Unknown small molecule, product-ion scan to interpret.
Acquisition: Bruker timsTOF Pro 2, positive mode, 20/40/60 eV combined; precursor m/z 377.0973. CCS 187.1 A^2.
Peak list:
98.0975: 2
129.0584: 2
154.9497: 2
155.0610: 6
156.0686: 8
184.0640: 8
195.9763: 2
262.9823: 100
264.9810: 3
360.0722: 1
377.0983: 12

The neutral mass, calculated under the [M+H]+ assumption, is 377.0973 - 1.0073 = 376.0900 Da.
Allowing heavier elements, C17H21BrN4O fits at +0.4 ppm (RDBE 9).
Sub-formulas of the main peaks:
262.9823 C11H8BrN2O+, loss of C6H14N2
184.0640 C11H8N2O+, loss of C6H14BrN2
156.0686 C10H8N2+, loss of C7H14BrN2O
155.0610 C10H7N2+, loss of C7H15BrN2O
Identified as Cc1c(C(=O)N2CCC(N)CC2C)cnn1-c1cccc(Br)c1 (molecular formula C17H21BrN4O).
